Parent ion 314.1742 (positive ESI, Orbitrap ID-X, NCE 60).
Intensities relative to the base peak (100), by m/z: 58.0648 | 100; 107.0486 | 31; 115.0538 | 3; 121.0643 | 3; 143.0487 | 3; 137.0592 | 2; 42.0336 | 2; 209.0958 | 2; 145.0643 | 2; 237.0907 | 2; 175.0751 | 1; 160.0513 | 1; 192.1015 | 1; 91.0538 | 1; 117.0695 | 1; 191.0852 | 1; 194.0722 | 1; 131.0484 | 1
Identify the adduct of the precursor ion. [M]+
Calculated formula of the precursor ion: C19H24NO3+
Formula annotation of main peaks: 121.0643 C8H9O+; 115.0538 C9H7+; 107.0486 C7H7O+; 58.0648 C3H8N+
Precursor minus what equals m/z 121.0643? C11H15NO2
Which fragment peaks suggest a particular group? 121.0643 = methoxybenzyl, 107.0486 = hydroxybenzyl, 58.0648 = dimethyliminium
Neutral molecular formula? C19H24NO3+
Can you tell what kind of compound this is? Organoheterocyclic compounds / Isoquinolines and derivatives
Structural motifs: phenol; methoxy; quaternary ammonium; benzene ring
Structure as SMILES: COc1cc2c(cc1O)CC[N+](C)(C)C2Cc1ccc(O)cc1
Name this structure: Lotusine
